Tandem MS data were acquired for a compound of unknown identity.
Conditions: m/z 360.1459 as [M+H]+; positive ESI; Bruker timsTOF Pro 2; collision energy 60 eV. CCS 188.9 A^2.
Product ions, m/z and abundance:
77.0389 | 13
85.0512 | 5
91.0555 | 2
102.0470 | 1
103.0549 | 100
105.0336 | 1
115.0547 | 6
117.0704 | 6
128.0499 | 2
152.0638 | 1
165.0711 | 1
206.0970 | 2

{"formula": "C20H17N5O2", "smiles": "c1cccc(-c2nc(CCC(=O)Nc3nnc[nH]3)oc2-c2ccccc2)c1", "name": "3-(4,5-diphenyl-1,3-oxazol-2-yl)-N-(4H-1,2,4-triazol-3-yl)propanamide"}
